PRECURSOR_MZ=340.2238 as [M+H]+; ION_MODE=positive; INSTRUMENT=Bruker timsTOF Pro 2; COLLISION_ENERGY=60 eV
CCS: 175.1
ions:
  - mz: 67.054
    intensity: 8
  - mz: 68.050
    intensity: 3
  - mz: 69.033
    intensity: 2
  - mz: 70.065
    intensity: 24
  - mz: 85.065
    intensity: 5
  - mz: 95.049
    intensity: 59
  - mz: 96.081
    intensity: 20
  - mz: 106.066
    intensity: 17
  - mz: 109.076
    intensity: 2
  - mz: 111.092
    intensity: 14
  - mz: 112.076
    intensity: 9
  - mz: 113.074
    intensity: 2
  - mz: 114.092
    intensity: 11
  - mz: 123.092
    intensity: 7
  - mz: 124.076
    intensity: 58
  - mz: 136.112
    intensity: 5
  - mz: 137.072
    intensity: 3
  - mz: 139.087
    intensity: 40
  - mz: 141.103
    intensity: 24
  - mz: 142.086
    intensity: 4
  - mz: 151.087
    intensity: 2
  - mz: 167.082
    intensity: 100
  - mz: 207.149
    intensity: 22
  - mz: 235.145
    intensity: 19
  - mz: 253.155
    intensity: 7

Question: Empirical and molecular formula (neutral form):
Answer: C17H29N3O4
Question: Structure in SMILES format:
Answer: O=C1C(NC(=O)C2(O)CCCC2)CCCN1CCN1CCOCC1
